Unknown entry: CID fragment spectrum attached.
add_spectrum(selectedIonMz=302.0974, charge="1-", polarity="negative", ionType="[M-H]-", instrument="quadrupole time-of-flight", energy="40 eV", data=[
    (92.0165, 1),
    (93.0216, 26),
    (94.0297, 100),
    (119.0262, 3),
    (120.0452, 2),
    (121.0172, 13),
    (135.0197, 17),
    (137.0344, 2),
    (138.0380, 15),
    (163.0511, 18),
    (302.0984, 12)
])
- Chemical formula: C15H17N3O2S
- SMILES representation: CC(NC(=O)c1ccc(O)nc1)c1nc2c(s1)CCCC2
